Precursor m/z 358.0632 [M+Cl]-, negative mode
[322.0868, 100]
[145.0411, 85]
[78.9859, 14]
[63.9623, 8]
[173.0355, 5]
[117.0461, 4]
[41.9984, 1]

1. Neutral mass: 323.0940
2. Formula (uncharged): C14H17N3O4S
3. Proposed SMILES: CS(=O)(=O)C1CCN(C(=O)Cn2c(=O)[nH]c3ccccc32)C1
4. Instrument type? Orbitrap ID-X
5. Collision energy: NCE 15/20/60 merged
